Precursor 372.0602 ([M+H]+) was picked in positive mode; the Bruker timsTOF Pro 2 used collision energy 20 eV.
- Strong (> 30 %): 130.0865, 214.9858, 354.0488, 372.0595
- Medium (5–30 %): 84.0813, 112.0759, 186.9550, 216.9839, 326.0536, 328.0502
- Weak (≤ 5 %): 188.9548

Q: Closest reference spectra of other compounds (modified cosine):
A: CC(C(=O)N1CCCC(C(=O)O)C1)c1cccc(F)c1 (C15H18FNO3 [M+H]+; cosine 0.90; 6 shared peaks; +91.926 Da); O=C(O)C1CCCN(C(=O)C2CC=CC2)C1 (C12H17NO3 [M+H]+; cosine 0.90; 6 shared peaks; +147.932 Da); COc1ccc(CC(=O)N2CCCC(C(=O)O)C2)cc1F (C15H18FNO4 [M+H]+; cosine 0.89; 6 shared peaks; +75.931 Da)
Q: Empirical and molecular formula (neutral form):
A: C16H19BrFNO3
Q: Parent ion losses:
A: H2O (water) to 354.0488
Q: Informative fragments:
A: 84.0813 = tetrahydropyridinium (piperidine type)
Q: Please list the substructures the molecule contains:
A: carboxylic acid; amide; benzene ring; piperidine; aryl fluoride; aryl bromide
Q: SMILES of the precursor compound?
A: CC(Cc1ccc(F)c(Br)c1)C(=O)N1CCCC(C(=O)O)C1
